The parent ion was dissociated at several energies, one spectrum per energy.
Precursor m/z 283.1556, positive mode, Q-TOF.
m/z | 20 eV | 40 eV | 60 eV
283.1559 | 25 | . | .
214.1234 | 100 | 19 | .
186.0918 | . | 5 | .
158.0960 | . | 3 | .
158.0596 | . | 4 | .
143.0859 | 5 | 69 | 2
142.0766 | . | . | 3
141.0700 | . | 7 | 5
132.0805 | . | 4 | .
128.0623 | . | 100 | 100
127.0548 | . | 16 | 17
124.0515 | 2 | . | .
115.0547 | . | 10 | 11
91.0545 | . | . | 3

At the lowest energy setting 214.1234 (C14H16NO+) is the base peak; at the highest, 128.0623 (C10H8+) is.
1. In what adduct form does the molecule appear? [M+H]+
2. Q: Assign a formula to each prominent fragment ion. 214.1234 C14H16NO+; 143.0859 C11H11+; 128.0623 C10H8+; 127.0548 C10H7+; 115.0547 C9H7+
3. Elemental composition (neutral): C16H18N4O
4. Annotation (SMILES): O=C(CCn1cncn1)N1Cc2ccccc2C2(CC2)C1
5. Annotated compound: 1-{2',3'-dihydro-1'H-spiro[cyclopropane-1,4'-isoquinolin]-2'-yl}-3-(1H-1,2,4-triazol-1-yl)propan-1-one
